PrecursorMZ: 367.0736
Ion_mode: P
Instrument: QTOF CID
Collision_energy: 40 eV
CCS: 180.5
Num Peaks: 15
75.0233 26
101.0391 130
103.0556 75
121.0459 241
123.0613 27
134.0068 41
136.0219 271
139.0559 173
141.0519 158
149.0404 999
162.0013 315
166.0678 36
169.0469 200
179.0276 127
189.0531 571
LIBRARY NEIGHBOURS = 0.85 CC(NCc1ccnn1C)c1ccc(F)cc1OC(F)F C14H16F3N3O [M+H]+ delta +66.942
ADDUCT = [M+H]+
CANDIDATE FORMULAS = C17H13F3N2O2S (+3.7 ppm), C15H16ClN4O3P (+4.0 ppm), C15H21F2O2PS2 (-6.9 ppm), C12H8F2N8O4 (+7.3 ppm), C13H16F2N2O6S (-9.3 ppm); 162 CHNOPSFCl formulas within 10 ppm
FORMULA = C17H13F3N2O2S
PRECURSOR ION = C17H14F3N2O2S+
FRAGMENTS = 189.0531 C9H8F3O+; 162.0013 C8H4NOS+; 139.0559 C8H8FO+; 136.0219 C7H6NS+; 101.0391 C8H5+
SMILES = CC(NC(=O)c1ccc2ncsc2c1)c1ccc(F)cc1OC(F)F
